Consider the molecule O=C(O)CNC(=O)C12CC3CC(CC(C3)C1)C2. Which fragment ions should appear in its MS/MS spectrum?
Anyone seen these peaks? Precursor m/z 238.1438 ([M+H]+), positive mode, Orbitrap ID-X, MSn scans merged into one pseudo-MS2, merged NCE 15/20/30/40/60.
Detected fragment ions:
51.0229, 4; 53.0386, 3; 55.0542, 5; 65.0385, 2; 67.0541, 8; 77.0385, 7; 79.0541, 21 = C6H7+; 81.0698, 8 = C6H9+; 91.0542, 10; 93.0698, 23 = C7H9+; 95.0491, 13; 107.0854, 12 = C8H11+; 135.1167, 100 = C10H15+; 238.1439, 26 = C13H20NO3+
